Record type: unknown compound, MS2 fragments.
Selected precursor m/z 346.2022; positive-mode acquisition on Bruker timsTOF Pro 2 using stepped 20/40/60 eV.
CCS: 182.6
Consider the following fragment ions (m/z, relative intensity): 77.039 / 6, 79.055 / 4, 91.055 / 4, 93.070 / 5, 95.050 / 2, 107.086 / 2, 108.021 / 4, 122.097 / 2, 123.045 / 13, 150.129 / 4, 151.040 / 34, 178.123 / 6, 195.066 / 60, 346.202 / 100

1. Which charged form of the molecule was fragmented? [M+H]+
2. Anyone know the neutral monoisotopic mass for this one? 345.1940
3. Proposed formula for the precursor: C20H28NO4+
4. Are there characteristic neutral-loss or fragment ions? 77.039 = phenyl
5. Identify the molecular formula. C20H27NO4
6. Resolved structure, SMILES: COc1ccc(C(=O)N2CCCC3(CC=CCC3)C2)cc1OCCO
7. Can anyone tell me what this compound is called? 2-(5-{2-azaspiro[5.5]undec-8-ene-2-carbonyl}-2-methoxyphenoxy)ethan-1-ol
